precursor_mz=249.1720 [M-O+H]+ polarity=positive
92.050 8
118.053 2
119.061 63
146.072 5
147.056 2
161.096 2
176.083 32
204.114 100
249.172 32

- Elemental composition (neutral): C13H20N4O2
- Peak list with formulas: 204.114 C11H14N3O+; 176.083 C9H10N3O+; 119.061 C7H7N2+
- Assigned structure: Cn1nc(C(=O)NCC2CNCCO2)cc1C1CC1
- Common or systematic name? 5-cyclopropyl-1-methyl-N-[(morpholin-2-yl)methyl]-1H-pyrazole-3-carboxamide
- Instrument: Bruker timsTOF Pro 2
- Energy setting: 20/40/60 eV combined
